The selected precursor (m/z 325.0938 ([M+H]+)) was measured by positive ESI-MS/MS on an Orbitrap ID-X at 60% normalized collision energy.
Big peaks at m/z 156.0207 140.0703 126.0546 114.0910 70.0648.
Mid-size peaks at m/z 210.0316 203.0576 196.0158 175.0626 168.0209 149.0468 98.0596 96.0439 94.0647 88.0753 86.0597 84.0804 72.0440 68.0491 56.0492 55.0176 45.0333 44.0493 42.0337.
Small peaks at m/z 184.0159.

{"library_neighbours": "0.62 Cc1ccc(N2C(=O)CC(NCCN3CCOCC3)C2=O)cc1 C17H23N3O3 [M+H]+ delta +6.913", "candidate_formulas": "C10H18Cl2N6O2 (-0.9 ppm), C17H8N8 (-2.1 ppm), C15H17ClN2O4 (-3.6 ppm), C11H13ClN8O2 (+4.7 ppm); 36 CHNOPSFCl formulas within 5 ppm", "formula": "C15H17ClN2O4", "fragments": "126.0546 C6H8NO2+, 114.0910 C6H12NO+, 70.0648 C4H8N+", "groups": "imide; methoxy; tertiary amine; benzene ring; morpholine; aryl chloride", "smiles": "COc1ccc(N2C(=O)CC(N3CCOCC3)C2=O)cc1Cl", "name": "1-(3-chloro-4-methoxyphenyl)-3-(4-morpholinyl)-2,5-pyrrolidinedione"}
